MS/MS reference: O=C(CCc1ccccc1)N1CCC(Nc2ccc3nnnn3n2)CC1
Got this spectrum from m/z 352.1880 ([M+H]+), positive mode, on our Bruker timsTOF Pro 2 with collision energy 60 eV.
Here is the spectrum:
5-30%: 77.0390 [C6H5+], 79.0544 [C6H7+], 82.0656 [C5H8N+], 84.0814 [C5H10N+], 103.0543 [C8H7+], 126.0927 [C7H12NO+]. 30-100%: 91.0546 [C7H7+], 105.0706 [C8H9+].
